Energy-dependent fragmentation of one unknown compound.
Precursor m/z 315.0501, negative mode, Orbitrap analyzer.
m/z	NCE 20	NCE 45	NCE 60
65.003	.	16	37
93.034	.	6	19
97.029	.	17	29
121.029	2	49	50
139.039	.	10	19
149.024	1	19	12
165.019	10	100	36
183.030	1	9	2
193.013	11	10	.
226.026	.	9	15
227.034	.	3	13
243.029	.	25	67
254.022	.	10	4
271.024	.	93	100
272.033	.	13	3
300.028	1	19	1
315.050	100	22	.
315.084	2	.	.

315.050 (C16H11O7-) dominates at low energy and 271.024 (C14H7O6-) at high energy.
1. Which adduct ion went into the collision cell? [M-H]-
2. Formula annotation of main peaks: 300.028 C15H8O7-; 272.033 C14H8O6-; 271.024 C14H7O6-; 254.022 C14H6O5-; 193.013 C9H5O5-; 165.019 C8H5O4-; 149.024 C8H5O3-; 93.034 C6H5O-
3. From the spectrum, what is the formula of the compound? C16H12O7
4. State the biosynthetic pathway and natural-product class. Shikimates and Phenylpropanoids; Flavonoids; Flavonols
5. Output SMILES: COc1cc(O)cc2oc(-c3ccc(O)c(O)c3)c(O)c(=O)c12
6. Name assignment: Azaleatin
7. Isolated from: Rhododendron luteum, Rhododendron dauricum, Carya illinoinensis, Rhododendron zoelleri, among others
